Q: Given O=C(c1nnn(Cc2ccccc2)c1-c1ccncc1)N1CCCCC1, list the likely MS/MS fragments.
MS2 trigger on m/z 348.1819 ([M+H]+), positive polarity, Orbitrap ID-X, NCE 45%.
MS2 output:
[69.0694,30][C5H9+]  [80.0490,6][C5H6N+]  [84.0803,26][C5H10N+]  [91.0537,100][C7H7+]  [93.0568,10][C6H7N+]  [98.0959,18]  [104.0489,16]  [106.0646,23]  [112.0751,18][C6H10NO+]  [118.0519,7]  [120.0438,8]  [134.0595,15]  [145.0391,10]  [174.1273,5]  [187.1225,16]  [207.0913,9]  [209.1069,13]  [215.1176,6]  [348.1815,31][C20H22N5O+]
